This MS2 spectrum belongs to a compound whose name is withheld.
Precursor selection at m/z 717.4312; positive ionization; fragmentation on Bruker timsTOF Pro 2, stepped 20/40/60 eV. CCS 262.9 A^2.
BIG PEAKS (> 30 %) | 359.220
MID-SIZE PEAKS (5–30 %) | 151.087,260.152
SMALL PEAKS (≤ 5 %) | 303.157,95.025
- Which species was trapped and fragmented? [2M+H]+
- Monoisotopic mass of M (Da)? 358.2117
- Suggest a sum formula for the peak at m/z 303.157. C14H19N6O2+
- What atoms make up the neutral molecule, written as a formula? C18H26N6O2
- Which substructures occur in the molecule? amide, methoxy, pyrrolidine, pyrazole
- Proposed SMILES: C(C)(C)(C)n1cc(C(=O)N2CC(OC)CC2c2nnc3n2CCC3)cn1
